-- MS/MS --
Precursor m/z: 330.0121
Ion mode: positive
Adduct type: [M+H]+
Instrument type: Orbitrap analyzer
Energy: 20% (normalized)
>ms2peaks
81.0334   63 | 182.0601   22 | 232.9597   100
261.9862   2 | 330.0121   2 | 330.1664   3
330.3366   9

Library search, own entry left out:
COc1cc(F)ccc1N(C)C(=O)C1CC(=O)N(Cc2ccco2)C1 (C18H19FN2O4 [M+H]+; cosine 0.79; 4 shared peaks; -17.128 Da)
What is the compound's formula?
C16H12BrNO2
Fragment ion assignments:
232.9597 C11H6BrO+; 182.0601 C12H8NO+; 81.0334 C5H5O+
From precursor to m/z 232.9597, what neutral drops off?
C5H7NO
Structure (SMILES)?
O=C(NCc1ccco1)c1cccc2c(Br)cccc12
